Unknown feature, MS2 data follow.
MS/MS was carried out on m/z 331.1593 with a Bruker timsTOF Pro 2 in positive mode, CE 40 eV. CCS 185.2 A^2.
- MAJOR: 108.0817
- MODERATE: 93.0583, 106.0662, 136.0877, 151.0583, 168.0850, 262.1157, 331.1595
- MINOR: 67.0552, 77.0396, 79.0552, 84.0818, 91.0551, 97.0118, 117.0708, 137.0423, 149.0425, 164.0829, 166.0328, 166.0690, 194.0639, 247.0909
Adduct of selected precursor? [M+H]+. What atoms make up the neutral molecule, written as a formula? C17H22N4OS. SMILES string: Cn1nnc2c1CC(C(=O)N1CCC(c3ccsc3)CC1)CC2.
